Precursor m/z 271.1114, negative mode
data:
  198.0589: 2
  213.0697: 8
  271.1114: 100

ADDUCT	[M-H]-
CANDIDATE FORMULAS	C13H13FN6 (+0.4 ppm), C15H16F4 (-0.5 ppm), C12H20N2O3S (-2.9 ppm), C13H21O4P (+3.4 ppm); 13 CHNOPSFCl formulas within 5 ppm
FORMULA	C12H20N2O3S
FRAGMENTS	213.0697 C9H13N2O2S-
RDBE	4
SMILES	c1nc(C(C)(C)C)ccc1S(=O)(=O)NCC(C)O
INSTRUMENT	Orbitrap ID-X
COLLISION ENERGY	NCE 20
